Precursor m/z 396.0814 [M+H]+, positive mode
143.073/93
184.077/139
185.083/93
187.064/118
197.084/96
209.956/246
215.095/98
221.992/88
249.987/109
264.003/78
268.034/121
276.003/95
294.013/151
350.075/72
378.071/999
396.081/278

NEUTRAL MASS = 395.0732
FORMULA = C18H22BrNO4
FRAGMENTS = 378.071 C18H21BrNO3+; 294.013 C13H13BrNO2+; 209.956 C8H5BrNO+
NEUTRAL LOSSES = H2O (water) to 378.071
SMILES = CC(C)(CC(=O)N1CC2(CCOCC2)c2ccc(Br)cc21)C(=O)O
INSTRUMENT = Bruker timsTOF Pro 2
COLLISION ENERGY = stepped 20/40/60 eV
CCS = 186.1
